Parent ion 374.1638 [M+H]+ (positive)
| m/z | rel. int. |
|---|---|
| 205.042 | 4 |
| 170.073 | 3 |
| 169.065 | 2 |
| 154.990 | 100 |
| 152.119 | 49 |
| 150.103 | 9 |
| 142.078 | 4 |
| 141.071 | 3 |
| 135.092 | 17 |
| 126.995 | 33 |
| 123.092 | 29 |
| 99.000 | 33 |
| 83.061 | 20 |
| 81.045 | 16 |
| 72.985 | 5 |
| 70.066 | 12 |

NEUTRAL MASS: 373.1557
FORMULA: C20H24ClN3O2
FRAGMENTS: 154.990 C7H4ClO2+; 152.119 C8H14N3+; 135.092 C8H11N2+; 126.995 C6H4ClO+; 123.092 C7H11N2+; 99.000 C5H4Cl+; 83.061 C4H7N2+; 81.045 C4H5N2+
GROUPS: amide, benzene ring, piperidine, pyrazole, aryl chloride
SMILES: O=C(c1cc(Cl)ccc1OC1CCCC1)N1CCCC(c2ccn[nH]2)C1
INSTRUMENT: Bruker timsTOF Pro 2
COLLISION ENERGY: 60 eV
CCS: 188.9
